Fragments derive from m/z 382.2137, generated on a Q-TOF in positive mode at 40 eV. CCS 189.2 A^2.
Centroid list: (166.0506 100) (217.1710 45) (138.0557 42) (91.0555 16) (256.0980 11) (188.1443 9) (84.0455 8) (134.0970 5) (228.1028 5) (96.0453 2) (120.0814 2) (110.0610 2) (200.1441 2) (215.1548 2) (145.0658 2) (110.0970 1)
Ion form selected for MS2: [M+H]+. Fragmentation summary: 256.0980 C15H14NO3+; 217.1710 C14H21N2+; 188.1443 C13H18N+; 166.0506 C8H8NO3+; 138.0557 C7H8NO2+; 134.0970 C9H12N+; 91.0555 C7H7+; 84.0455 C4H6NO+. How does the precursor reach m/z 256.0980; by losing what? C7H14N2. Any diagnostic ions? 91.0555 = benzyl/tropylium. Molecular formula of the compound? C22H27N3O3. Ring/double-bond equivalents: 11. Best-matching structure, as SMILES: Cc1cc(O)cc(=O)n1CC(=O)N1CCC2(CCN(Cc3ccccc3)C2)C1.
